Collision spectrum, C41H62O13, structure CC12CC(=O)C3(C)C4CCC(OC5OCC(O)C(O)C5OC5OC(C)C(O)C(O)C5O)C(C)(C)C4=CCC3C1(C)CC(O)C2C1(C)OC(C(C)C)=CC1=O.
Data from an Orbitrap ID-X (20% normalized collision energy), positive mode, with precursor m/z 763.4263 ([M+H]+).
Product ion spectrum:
abundant [30-100%]:
485.326 [C30H45O5+]
less abundant [5-30%]:
467.315 [C30H43O4+] 449.305 [C30H41O3+] 309.221 [C22H29O+]
low abundance [0-5%]:
431.294 [C30H39O2+] 277.143 [C16H21O4+] 135.080 [C9H11O+]
